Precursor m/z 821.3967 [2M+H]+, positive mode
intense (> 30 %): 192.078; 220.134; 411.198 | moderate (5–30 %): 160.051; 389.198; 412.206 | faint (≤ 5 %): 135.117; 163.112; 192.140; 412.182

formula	C22H26N4O4
fragments	220.134 C13H18NO2+, 192.078 C9H10N3O2+, 160.051 C8H6N3O+
groups	ester, amide, methoxy, benzene ring, pyrazole
smiles	COC(=O)c1n[nH]c2ccc(NC(=O)CNC(=O)C34CC5CC(CC(C5)C3)C4)cc12
instrument	Bruker timsTOF Pro 2
collision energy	40 eV
ccs	283.9
